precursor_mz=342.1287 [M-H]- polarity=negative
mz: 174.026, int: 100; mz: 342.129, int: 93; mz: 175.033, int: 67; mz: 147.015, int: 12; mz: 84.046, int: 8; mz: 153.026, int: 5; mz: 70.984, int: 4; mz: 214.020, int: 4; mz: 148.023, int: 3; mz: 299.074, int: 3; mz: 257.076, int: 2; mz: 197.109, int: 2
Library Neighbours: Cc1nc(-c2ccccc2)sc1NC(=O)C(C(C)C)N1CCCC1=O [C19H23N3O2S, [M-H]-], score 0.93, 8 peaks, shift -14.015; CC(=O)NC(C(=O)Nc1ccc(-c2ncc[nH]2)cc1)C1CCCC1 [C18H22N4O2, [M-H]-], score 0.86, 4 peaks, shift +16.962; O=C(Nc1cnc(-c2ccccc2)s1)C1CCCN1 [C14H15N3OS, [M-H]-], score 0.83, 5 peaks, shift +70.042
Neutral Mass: 343.1354
Candidate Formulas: C13H24F2NO5P (-0.1 ppm), C18H21N3O2S (+1.5 ppm), C12H23F2N3O4S (-5.1 ppm), C12H24Cl2FN5O (+5.2 ppm), C18H18FN3O3 (+8.0 ppm); 60 CHNOPSFCl formulas within 10 ppm
Formula: C18H21N3O2S
Fragments: 214.020 C11H6N2OS-, 175.033 C9H7N2S-, 174.026 C9H6N2S-, 84.046 C4H6NO-
Groups: amide, lactam, benzene ring, thiazole
Smiles: CC(C)C(C(=O)Nc1cnc(-c2ccccc2)s1)N1CCCC1=O
Name: 3-methyl-2-(2-oxopyrrolidin-1-yl)-N-(2-phenyl-1,3-thiazol-5-yl)butanamide
Instrument: Bruker timsTOF Pro 2
Collision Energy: 40 eV
Ccs: 188.2
